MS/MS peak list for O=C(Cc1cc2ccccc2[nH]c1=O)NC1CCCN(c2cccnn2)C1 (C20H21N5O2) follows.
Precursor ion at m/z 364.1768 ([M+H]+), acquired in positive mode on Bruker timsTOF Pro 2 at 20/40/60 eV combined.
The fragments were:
Big peaks (above 30% of base peak): [130.0656,158.0604,162.1029,179.1295,364.1776]
Mid-size peaks (5-30%): [108.0561,120.0561,134.0720,186.0554]
Small peaks (below 5%): [81.0449,96.0561,128.0495]
